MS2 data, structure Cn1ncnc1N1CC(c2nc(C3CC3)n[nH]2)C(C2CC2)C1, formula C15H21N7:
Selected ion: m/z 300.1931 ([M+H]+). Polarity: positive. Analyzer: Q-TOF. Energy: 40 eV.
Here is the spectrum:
MZ: 111.067, 136.087, 148.088, 174.103, 190.134, 191.131, 202.134
Intensity: 65.1, 35.7, 47.0, 24.0, 100.0, 46.6, 46.5
assignment: C4H7N4+, C7H10N3+, C8H10N3+, C10H12N3+, C11H16N3+, C10H15N4+, C12H16N3+
